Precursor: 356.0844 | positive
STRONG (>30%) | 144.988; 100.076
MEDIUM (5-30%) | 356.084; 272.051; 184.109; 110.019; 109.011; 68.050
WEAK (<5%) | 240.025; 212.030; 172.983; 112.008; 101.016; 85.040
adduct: [M+H]+
neutral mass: 355.0757
formula: C15H18ClN3O3S
smiles: COC1CC(c2nnc(C)o2)N(C(=O)C(C)c2ccc(Cl)s2)C1
instrument: Bruker timsTOF Pro 2
collision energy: 20/40/60 eV combined
